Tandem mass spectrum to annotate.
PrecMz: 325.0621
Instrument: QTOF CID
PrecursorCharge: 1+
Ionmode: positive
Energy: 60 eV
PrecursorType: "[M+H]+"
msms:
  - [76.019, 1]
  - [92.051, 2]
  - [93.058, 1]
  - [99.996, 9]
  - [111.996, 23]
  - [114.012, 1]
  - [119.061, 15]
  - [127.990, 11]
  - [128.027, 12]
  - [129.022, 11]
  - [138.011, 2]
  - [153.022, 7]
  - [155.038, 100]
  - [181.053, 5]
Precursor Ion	C14H15Cl2N4O+
Formula	C14H14Cl2N4O
Rdbe	9
Groups	amide, aniline nitrogen, pyridine, piperazine, aryl chloride
Smiles	O=C(c1cc(Cl)c[nH]1)N1CCN(c2ncccc2Cl)CC1
